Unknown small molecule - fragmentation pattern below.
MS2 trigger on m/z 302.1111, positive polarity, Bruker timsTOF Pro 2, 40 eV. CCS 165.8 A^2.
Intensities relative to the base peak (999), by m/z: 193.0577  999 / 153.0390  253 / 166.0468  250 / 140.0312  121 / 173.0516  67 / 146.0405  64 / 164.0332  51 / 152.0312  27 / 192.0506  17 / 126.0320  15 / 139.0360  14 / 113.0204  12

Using [M+H]+, the arithmetic 302.1111 - 1.0073 gives 301.1038 Da for M.
Accurate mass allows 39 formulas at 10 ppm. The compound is C16H13F2N3O (+3.8 ppm, 11 rings plus double bonds).
Main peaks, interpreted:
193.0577 C10H7F2N2+, loss of C6H7NO
164.0332 C9H4F2N+, loss of C7H10N2O
146.0405 C9H5FN+, loss of C7H9FN2O
Correct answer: Cc1ccn(Cc2ccn(-c3ccc(F)cc3F)n2)c(=O)c1 with formula C16H13F2N3O
